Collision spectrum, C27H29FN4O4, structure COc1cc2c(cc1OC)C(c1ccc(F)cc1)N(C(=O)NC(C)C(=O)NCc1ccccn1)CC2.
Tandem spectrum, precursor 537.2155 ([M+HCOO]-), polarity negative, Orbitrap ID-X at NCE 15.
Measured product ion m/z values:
[491.2075:999]|[204.0762:994]|[44.9976:382]|[178.0973:33]
